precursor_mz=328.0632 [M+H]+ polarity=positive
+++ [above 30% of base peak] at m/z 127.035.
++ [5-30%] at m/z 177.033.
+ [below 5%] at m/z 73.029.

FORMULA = C12H13F4NO3S
GROUPS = amide; sulfone; benzene ring; trifluoromethyl; aryl fluoride
SMILES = CS(=O)(=O)CCC(=O)NC(c1ccc(F)cc1)C(F)(F)F
INSTRUMENT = Bruker timsTOF Pro 2
COLLISION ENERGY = 60 eV
CCS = 169.6
